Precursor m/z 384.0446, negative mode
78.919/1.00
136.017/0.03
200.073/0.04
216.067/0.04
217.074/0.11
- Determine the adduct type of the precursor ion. [M-H]-
- Which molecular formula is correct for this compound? C16H20BrNO5
- Rings/DBs: 7
- Structure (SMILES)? C1CCCC(C(=O)O)N1C(=O)c1cc(Br)c(OCC)c(OC)c1
- MS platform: Bruker timsTOF Pro 2
- Energy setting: 60 eV
- Collision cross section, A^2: 182.9
